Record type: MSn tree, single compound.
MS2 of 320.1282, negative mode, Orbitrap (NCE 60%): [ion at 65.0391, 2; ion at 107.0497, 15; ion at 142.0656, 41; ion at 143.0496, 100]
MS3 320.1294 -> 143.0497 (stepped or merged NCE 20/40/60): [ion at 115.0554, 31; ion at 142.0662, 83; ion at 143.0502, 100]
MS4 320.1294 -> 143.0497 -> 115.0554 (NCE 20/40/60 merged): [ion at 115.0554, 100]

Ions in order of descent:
C20H18NO3- -(C10H11NO2)-> C10H7O- -(CO)-> C9H7-
{"adduct": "[M-H]-", "formula": "C20H19NO3", "smiles": "O=C(COc1ccc2ccccc2c1)NCCc1cccc(O)c1"}
